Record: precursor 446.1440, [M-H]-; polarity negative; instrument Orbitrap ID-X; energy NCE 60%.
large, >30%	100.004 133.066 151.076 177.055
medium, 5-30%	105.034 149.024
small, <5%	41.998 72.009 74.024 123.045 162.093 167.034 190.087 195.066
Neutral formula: C22H25NO9. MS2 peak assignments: 177.055 C10H9O3-; 151.076 C9H11O2-; 133.066 C9H9O-; 105.034 C7H5O-; 100.004 C3H2NO3-. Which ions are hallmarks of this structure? 41.998 = cyanate. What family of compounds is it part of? Depsides and depsidones. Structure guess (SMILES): Cc1cc(OC(=O)c2c(C)c(C)c(O)c(C)c2O)cc(O)c1C(=O)NC(C(=O)O)C(C)O.
